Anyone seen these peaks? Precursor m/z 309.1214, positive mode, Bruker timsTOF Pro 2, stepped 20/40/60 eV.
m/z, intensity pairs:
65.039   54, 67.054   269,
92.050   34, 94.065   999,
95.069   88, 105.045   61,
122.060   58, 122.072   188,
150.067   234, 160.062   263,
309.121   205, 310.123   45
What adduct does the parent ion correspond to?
[M+H]+
What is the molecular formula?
C14H12N8O
Elucidated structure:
C1CCC(c2nc(-c3ccc4[nH]nnc4c3)no2)c2nn[nH]c21
